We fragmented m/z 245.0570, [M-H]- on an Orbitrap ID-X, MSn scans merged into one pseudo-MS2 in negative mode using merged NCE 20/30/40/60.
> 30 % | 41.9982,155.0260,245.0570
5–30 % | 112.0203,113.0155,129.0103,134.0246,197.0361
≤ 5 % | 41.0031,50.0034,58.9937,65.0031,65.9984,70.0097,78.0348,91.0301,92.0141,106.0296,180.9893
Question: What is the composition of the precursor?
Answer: C9H10FN2O5-
Question: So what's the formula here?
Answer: C9H11FN2O5
Question: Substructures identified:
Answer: alcohol, pyrimidine, aryl fluoride
Question: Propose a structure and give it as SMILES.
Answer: O=c1[nH]c(=O)n(C2CC(O)C(CO)O2)cc1F
Question: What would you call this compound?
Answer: floxuridine
